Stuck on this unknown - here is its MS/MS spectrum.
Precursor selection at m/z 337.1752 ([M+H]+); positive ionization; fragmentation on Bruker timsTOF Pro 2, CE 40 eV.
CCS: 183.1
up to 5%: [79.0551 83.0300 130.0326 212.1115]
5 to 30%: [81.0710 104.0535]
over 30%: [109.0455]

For [M+H]+ the neutral molecule weighs 337.1752 - 1.0073 = 336.1679.
Mass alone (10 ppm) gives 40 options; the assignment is C18H25FN2OS, error +2.3 ppm, RDBE 7.
Given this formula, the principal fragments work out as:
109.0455 C7H6F+, loss of C11H20N2OS; fluorobenzyl
104.0535 C4H10NS+, loss of C14H16FNO
81.0710 C6H9+, loss of C12H17FN2OS
Substructures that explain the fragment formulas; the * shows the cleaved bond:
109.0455 *Cc1ccc(F)cc1
104.0535 *N1CCSCC1
81.0710 *C1CCC(*)CC1
Spectrum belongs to N-[(4-fluorophenyl)methyl]-4-(thiomorpholine-4-carbonyl)cyclohexan-1-amine (C18H25FN2OS); structure given as O=C(C1CCC(NCc2ccc(F)cc2)CC1)N1CCSCC1.
